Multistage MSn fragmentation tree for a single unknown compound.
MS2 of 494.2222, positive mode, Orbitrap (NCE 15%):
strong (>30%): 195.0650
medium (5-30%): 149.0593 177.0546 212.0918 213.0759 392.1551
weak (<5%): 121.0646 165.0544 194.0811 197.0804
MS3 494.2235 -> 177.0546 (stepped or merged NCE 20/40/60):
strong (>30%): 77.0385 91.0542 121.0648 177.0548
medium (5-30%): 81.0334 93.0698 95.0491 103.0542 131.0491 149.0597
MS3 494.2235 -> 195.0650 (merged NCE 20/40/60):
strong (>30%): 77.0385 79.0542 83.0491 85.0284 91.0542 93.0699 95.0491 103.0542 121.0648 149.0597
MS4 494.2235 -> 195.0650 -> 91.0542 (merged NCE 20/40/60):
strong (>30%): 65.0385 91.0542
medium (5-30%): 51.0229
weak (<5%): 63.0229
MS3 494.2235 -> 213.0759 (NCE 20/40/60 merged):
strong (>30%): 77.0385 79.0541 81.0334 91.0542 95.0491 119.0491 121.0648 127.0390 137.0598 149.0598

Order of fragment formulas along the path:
C21H36NO12+ -(C11H27NO9)-> C10H9O3+
C21H36NO12+ -(C11H25NO8)-> C10H11O4+ -(C3H4O4)-> C7H7+
C21H36NO12+ -(C11H23NO7)-> C10H13O5+
{"adduct": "[M+NH4]+", "formula": "C21H32O12", "smiles": "CC(C)CC(=O)OC1OC=C(COC2OC(CO)C(O)C(O)C2O)C2C3OC3C(O)(CO)C12", "name": "Kanokoside A"}
